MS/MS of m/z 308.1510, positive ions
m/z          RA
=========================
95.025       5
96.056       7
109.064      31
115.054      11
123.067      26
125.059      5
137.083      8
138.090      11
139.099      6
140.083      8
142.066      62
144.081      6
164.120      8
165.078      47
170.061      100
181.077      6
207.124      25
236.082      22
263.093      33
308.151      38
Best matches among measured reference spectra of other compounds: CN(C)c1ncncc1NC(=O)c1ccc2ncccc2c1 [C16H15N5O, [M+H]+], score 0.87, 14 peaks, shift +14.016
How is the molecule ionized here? [M+H]+
Formula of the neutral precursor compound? C17H17N5O
Can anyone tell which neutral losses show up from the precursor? C2H7N (dimethylamine or ethylamine) to 263.093
Structure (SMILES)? Cc1ccnc2ccc(C(=O)Nc3cncnc3N(C)C)cc12
Instrument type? Bruker timsTOF Pro 2
Collision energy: 40 eV
Collision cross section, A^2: 179.4
